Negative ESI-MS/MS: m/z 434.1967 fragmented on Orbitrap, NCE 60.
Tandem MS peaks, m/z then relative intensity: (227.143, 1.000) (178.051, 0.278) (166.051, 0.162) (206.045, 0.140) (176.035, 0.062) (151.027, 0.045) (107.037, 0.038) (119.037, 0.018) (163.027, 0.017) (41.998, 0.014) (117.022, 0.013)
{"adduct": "[M-H]-", "neutral_mass": "435.2046", "formula": "C26H29NO5", "rdbe": "13", "class": "Benzene and substituted derivatives / Benzoic acids and derivatives", "smiles": "COC(=O)c1ccc(O)c(NC(=O)COc2ccc(C34CC5CC(CC(C5)C3)C4)cc2)c1"}
